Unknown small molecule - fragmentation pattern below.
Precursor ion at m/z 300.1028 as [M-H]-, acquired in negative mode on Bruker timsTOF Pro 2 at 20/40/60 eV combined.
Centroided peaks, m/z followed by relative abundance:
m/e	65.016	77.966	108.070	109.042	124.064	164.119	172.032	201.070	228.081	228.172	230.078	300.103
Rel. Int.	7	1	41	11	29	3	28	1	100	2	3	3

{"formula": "C12H19N3O4S", "smiles": "CC(C)c1ncc(S(=O)(=O)N(CCC(=O)O)C2CC2)[nH]1"}
